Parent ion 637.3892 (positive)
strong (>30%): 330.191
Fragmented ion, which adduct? [2M+Na]+. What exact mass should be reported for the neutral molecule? 307.2008. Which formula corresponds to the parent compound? C15H25N5O2. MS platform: Bruker timsTOF Pro 2. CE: 20 eV. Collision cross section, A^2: 249.4.
